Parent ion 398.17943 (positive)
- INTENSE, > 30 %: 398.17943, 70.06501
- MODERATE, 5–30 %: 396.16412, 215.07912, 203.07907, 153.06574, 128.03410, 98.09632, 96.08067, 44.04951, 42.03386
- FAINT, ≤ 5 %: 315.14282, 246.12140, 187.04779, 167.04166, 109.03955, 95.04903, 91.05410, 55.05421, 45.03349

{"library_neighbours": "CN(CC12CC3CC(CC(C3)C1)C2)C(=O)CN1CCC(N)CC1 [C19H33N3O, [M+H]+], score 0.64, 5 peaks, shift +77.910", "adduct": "[M+H]+", "candidate_formulas": "C17H33Cl2N3OS (0.0 ppm), C14H27F4NO7 (-0.5 ppm), C18H22F3N5O2 (-1.0 ppm), C19H26F2N3O2P (-2.3 ppm), C14H24N9O3P (-4.6 ppm); 45 CHNOPSFCl formulas within 5 ppm", "formula": "C18H22F3N5O2", "fragments": "215.07912 C10H10F3N2+, 203.07907 C9H10F3N2+, 153.06574 C7H9N2O2+, 98.09632 C6H12N+, 96.08067 C6H10N+, 70.06501 C4H8N+, 44.04951 C2H6N+, 42.03386 C2H4N+", "smiles": "Cc1cnc(C(=O)N2CCn3c(C(F)(F)F)nc(C4CCN(C)CC4)c3C2)o1", "instrument": "Orbitrap ID-X, MSn scans merged into one pseudo-MS2", "collision_energy": "NCE 20/40/45/60 merged"}
